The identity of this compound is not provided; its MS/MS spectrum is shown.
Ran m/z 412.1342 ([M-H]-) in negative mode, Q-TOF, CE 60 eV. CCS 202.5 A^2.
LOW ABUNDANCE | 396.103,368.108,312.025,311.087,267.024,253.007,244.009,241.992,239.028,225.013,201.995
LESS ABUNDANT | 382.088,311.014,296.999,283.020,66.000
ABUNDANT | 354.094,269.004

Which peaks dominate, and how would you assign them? 382.088 C19H16N3O4S-, 354.094 C18H16N3O3S-, 311.014 C15H7N2O4S-, 283.020 C14H7N2O3S-, 269.004 C13H5N2O3S-
Proposed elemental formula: C21H23N3O4S
RDB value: 12
Structure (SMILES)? COc1ccc(-c2csc3nc(CC(=O)N4CCCCC4)[nH]c(=O)c23)cc1OC
